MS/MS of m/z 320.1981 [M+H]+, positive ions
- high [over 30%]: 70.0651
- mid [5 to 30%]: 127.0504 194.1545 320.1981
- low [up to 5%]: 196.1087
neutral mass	319.1896
candidate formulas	C10H25N9OS (+1.7 ppm), C17H25N3O3 (+3.9 ppm), C17H25F4N (-4.7 ppm); 8 CHNOPSFCl formulas within 5 ppm
formula	C17H25N3O3
fragments	194.1545 C12H20NO+, 127.0504 C5H7N2O2+, 70.0651 C4H8N+
diagnostic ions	70.0651 = pyrrolinium (proline/pyrrolidine immonium)
smiles	COc1nccnc1OC1CCN(C(=O)CCC2CCCC2)C1
instrument	Orbitrap ID-X
collision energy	NCE 20%
